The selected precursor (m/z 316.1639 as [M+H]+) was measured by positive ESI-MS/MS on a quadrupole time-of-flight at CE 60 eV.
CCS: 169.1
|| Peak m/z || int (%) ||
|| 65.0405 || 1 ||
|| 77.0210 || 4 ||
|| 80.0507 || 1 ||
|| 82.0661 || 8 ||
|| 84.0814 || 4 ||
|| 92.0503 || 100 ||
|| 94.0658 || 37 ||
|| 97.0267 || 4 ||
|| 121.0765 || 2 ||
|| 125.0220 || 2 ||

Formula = C15H20F3N3O
Precursor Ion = C15H21F3N3O+
Smiles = O=C(CCC(F)(F)F)N(Cc1cccnc1)CC1CCNC1
